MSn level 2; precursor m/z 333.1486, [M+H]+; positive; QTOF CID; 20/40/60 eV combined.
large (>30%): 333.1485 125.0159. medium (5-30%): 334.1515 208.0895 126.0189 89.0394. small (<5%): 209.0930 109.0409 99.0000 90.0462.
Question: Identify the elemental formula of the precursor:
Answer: C17H22ClN4O+
Question: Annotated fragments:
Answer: 208.0895 C12H15ClN+, 125.0159 C7H6Cl+, 89.0394 C7H5+
Question: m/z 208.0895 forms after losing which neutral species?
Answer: C5H7N3O
Question: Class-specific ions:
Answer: 125.0159 = chlorobenzyl
Question: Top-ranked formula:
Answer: C17H21ClN4O
Question: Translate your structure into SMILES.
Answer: C(=O)(NC1CCN(Cc2ccc(Cl)cc2)CC1)c1ccnn1C
